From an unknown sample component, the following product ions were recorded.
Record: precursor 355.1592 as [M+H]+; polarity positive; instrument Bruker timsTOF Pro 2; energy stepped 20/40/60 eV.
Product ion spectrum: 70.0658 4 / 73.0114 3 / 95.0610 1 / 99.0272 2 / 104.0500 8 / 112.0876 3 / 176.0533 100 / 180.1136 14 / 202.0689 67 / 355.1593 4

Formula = C19H22N4OS
Smiles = C(C)(c1sc(-c2ccccc2)nc1C)N(C)Cc1noc(C2CC2)n1
Name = [(5-cyclopropyl-1,2,4-oxadiazol-3-yl)methyl](methyl)[1-(4-methyl-2-phenyl-1,3-thiazol-5-yl)ethyl]amine
